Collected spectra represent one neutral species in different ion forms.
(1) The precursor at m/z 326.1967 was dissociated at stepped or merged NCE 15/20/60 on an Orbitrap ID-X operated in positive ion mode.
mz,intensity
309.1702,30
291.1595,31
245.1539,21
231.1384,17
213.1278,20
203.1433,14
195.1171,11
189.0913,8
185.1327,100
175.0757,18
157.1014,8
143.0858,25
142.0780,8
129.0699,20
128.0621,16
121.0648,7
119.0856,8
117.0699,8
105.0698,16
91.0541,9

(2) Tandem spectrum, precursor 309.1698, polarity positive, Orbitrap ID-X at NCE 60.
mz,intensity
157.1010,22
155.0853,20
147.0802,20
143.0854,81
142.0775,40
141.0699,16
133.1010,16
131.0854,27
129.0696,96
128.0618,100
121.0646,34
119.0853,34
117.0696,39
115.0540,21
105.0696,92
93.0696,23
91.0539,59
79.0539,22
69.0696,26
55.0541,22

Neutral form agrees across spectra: 308.1629 from 326.1967 as [M+NH4]+; 308.1625 from 309.1698 as [M+H]+.
Formula	C17H24O5
Fragments	from the [M+NH4]+ precursor, 309.1702 C17H25O5+; 291.1595 C17H23O4+; 245.1539 C16H21O2+; 185.1327 C14H17+; 143.0858 C11H11+
Smiles	C=C1C(=O)OC2CC(C)=C(C(C)CCCOC(C)=O)C(O)C12
Name	Inulicin
